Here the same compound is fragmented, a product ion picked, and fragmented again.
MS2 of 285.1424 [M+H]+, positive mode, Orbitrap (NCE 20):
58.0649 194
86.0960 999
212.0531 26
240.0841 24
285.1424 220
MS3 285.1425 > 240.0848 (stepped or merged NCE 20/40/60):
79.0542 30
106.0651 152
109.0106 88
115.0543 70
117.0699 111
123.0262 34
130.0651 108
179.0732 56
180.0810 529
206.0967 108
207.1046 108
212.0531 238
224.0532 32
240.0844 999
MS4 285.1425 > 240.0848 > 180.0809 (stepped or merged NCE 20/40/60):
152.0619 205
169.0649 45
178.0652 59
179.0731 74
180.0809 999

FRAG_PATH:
C17H21N2S+ -(C2H7N)-> C15H14NS+ -(C2H4S)-> C13H10N+
Chemical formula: C17H20N2S
Structure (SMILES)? CN(C)CCCN1c2ccccc2Sc2ccccc21
Name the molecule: promazine
